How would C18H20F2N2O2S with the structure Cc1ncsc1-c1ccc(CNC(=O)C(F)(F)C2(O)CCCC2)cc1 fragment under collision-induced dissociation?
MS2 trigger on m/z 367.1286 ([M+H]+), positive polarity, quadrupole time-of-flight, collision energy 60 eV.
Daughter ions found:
• 115.055 / 27%
• 147.027 / 44%
• 148.035 / 76%
• 154.066 / 22%
• 161.043 / 68%
• 189.062 / 100%
• 215.064 / 97%
• 231.060 / 23%
CCS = 194.9
